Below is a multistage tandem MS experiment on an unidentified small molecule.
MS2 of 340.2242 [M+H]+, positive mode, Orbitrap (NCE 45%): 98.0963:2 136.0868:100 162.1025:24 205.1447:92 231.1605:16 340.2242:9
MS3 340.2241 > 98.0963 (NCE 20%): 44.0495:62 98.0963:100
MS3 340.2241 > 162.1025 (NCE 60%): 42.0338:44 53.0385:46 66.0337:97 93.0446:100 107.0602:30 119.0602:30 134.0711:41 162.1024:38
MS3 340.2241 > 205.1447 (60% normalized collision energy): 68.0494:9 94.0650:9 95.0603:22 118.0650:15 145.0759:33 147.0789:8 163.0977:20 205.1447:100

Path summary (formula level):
C18H26N7+ -(C9H14N4)-> C9H12N3+
C18H26N7+ -(C7H9N3)-> C11H17N4+
Formula	C18H25N7
Smiles	Cc1ccc(N2CCN(c3nc(C)cc(N4CCCC4)n3)CC2)nn1
